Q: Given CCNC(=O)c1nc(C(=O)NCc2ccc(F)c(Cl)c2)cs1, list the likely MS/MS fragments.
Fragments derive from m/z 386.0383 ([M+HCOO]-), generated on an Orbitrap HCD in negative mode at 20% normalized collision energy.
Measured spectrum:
DOMINANT, > 30 %: m/z 268.9944
INTERMEDIATE, 5–30 %: m/z 44.9976 340.0316 [C14H12ClFN3O2S-]
